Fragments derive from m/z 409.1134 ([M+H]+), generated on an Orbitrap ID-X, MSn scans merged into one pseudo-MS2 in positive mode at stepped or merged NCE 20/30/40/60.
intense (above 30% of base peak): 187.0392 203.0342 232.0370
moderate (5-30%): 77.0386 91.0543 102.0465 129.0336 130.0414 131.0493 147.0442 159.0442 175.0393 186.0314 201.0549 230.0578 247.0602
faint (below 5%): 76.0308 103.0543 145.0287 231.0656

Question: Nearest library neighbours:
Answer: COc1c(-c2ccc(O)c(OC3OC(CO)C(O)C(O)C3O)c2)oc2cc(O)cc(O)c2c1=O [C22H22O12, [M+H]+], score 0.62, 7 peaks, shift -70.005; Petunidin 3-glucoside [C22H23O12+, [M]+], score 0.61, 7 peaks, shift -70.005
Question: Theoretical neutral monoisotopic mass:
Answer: 408.1056
Question: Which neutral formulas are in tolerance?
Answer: C19H20O10 (+1.2 ppm), C10H26Cl2N8OS2 (+3.2 ppm), C13H29O8PS2 (+4.8 ppm); 112 CHNOPSFCl formulas within 5 ppm
Question: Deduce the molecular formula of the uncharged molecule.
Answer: C19H20O10
Question: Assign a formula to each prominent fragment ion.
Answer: 232.0370 C12H8O5+, 203.0342 C11H7O4+, 187.0392 C11H7O3+
Question: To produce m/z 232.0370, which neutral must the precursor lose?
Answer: C7H13O5
Question: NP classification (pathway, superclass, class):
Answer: Polyketides / Chromanes / Chromones
Question: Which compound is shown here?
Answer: Khelloside
Question: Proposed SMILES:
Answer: COc1c2ccoc2cc2oc(COC3OC(CO)C(O)C(O)C3O)cc(=O)c12
Question: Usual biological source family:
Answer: Apiaceae
